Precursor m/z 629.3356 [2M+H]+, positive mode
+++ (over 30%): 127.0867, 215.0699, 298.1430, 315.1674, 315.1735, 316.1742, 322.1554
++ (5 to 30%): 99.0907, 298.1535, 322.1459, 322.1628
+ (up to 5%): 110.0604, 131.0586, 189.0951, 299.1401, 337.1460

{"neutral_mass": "314.1630", "formula": "C18H22N2O3", "precursor_ion": "C36H45N4O6+", "fragments": "298.1430 C18H20NO3+; 215.0699 C13H11O3+; 127.0867 C6H11N2O+; 110.0604 C6H8NO+; 99.0907 C5H11N2+", "groups": "amide; primary amine; benzene ring; piperidine; furan", "smiles": "Cc1oc(C(=O)N2CCCC(N)C2)cc1COc1ccccc1", "name": "1-[5-methyl-4-(phenoxymethyl)furan-2-carbonyl]piperidin-3-amine", "instrument": "Bruker timsTOF Pro 2", "collision_energy": "20/40/60 eV combined", "ccs": "247.5"}
